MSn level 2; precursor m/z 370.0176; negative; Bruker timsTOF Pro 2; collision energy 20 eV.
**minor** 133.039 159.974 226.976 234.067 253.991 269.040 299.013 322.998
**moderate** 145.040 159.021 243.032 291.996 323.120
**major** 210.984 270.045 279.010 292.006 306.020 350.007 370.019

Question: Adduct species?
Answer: [M-H]-
Question: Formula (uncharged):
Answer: C15H12Cl2FN3O3
Question: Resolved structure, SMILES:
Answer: O=C(O)C(F)C1CN(C(=O)c2cnn(-c3ccc(Cl)cc3Cl)c2)C1
